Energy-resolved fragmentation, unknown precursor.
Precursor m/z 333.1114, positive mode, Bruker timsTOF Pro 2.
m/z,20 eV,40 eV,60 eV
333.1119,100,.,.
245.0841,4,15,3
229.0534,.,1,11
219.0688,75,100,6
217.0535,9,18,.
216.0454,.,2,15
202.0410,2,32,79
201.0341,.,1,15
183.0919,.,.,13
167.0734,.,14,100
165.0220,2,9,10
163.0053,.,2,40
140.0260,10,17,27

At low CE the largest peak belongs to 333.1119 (C16H18ClN4O2+); by high CE, 167.0734 (C12H9N+) is largest.
adduct	[M+H]+
fragments	245.0841 C14H14ClN2+, 229.0534 C13H10ClN2+, 219.0688 C12H12ClN2+, 217.0535 C12H10ClN2+, 202.0410 C12H9ClN+, 183.0919 C12H11N2+, 167.0734 C12H9N+, 165.0220 C8H6ClN2+
formula	C16H17ClN4O2
smiles	CC1(C2CCN(c3c(Cl)cccc3C#N)CC2)NC(=O)NC1=O
